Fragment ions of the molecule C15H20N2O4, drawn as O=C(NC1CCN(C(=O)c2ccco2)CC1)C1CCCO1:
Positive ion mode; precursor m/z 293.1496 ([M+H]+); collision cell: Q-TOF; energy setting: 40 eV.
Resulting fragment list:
strong (>30%): 95.0130 [C5H3O2+]
medium (5-30%): 178.0872 [C10H12NO2+] 124.0396 [C6H6NO2+] 71.0493 [C4H7O+]
CCS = 166.0
